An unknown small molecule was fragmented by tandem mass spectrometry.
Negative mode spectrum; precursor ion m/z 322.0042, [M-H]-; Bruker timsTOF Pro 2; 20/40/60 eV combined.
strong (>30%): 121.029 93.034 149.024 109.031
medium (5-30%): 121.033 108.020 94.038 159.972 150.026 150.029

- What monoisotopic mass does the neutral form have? 323.0116
- Fragment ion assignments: 159.972 C6H4Cl2N-; 149.024 C8H5O3-; 121.029 C7H5O2-; 109.031 C6H5O2-; 93.034 C6H5O-
- Propose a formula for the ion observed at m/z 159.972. C6H4Cl2N-
- So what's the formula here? C15H11Cl2NO3
- Suggested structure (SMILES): O=C(Nc1cccc(Cl)c1Cl)C1COc2ccccc2O1
- So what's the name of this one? N-(2,3-dichlorophenyl)-2,3-dihydro-1,4-benzodioxine-2-carboxamide
